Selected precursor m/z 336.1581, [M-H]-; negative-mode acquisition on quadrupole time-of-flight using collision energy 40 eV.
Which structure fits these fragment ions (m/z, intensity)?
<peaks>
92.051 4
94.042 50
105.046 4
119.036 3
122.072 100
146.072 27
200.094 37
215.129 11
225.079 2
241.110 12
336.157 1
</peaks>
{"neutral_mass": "337.1651", "candidate_formulas": "C17H19N7O (+0.8 ppm), C14H28FN3OS2 (-1.2 ppm), C12H25FN5O3P (-7.5 ppm), C13H25ClFN5O2 (-8.0 ppm), C14H23N7OS (-9.2 ppm); 38 CHNOPSFCl formulas within 10 ppm", "formula": "C17H19N7O", "smiles": "Cc1cc(C)nc(-n2cc(C(=O)Nc3ccnnc3)c(C(C)C)n2)n1"}
